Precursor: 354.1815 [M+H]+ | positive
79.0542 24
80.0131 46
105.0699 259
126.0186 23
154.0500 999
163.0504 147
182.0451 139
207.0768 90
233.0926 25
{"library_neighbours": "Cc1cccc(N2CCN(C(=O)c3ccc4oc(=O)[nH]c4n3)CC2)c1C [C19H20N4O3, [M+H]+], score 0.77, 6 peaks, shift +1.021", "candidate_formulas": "C20H23N3O3 (+0.8 ppm), C8H23F4N9S (+2.5 ppm), C16H27F3NO2P (+3.0 ppm), C15H24ClN7O (+3.2 ppm), C15H32ClN3S2 (+4.5 ppm); 23 CHNOPSFCl formulas within 5 ppm", "formula": "C20H23N3O3", "precursor_ion": "C20H24N3O3+", "fragments": "207.0768 C10H11N2O3+; 163.0504 C8H7N2O2+; 105.0699 C8H9+", "smiles": "c1cccc(CCN2CCN(C(=O)c3ccc4c(n3)OCCO4)CC2)c1", "instrument": "Orbitrap ID-X", "collision_energy": "NCE 60%"}
